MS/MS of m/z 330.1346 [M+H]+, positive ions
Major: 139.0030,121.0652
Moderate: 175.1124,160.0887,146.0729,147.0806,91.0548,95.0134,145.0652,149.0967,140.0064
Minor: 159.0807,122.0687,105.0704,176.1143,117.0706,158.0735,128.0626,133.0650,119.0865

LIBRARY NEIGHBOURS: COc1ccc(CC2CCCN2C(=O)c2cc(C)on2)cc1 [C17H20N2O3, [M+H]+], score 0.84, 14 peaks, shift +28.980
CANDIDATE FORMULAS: C12H25Cl2N3O3 (+0.1 ppm), C18H19NO5 (+3.0 ppm), C16H16FN5O2 (-4.5 ppm); 43 CHNOPSFCl formulas within 10 ppm
FORMULA: C18H19NO5
SMILES: COc1ccc2c(c1)CC(C)N(C(=O)c1ccc(C(=O)O)o1)C2C
NAME: 5-(6-methoxy-1,3-dimethyl-1,2,3,4-tetrahydroisoquinoline-2-carbonyl)furan-2-carboxylic acid
INSTRUMENT: Bruker timsTOF Pro 2
COLLISION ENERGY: 40 eV
